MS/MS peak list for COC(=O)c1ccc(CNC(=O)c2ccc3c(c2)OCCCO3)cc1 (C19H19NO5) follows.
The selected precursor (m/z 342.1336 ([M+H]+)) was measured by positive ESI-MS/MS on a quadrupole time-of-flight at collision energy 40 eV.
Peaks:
77.039 29
91.054 42
118.041 29
121.065 788
149.024 26
149.060 999
176.071 26
177.055 210
